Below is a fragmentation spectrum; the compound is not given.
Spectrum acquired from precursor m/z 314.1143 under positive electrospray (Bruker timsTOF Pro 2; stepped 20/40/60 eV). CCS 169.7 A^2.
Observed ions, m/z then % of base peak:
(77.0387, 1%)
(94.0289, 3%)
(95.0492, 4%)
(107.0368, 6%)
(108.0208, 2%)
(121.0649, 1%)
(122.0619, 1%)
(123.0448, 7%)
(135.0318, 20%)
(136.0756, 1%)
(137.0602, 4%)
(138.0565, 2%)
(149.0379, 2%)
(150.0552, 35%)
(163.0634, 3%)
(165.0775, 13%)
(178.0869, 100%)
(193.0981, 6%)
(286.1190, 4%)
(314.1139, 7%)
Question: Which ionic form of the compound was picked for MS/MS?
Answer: [M+H]+
Question: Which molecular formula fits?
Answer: C16H15N3O4
Question: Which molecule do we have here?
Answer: 4-{[3-(furan-2-yl)-1,2,4-oxadiazol-5-yl]methyl}-6-methoxy-3,4-dihydro-2H-1,4-benzoxazine
Question: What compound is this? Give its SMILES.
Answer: COc1ccc2c(c1)N(Cc1nc(-c3ccco3)no1)CCO2
